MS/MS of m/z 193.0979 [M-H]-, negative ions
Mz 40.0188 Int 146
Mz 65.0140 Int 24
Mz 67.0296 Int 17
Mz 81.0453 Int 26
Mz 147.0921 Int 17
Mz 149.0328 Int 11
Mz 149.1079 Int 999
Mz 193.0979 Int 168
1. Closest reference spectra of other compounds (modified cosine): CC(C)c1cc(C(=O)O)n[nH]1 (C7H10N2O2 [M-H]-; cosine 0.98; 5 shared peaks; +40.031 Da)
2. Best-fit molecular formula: C10H14N2O2
3. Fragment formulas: 149.1079 C9H13N2-
4. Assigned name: 3-cyclohexyl-1H-pyrazole-5-carboxylic acid
5. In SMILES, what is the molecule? O=C(O)c1cc(C2CCCCC2)[nH]n1
6. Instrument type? Orbitrap ID-X
7. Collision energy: NCE 20/30/60 merged
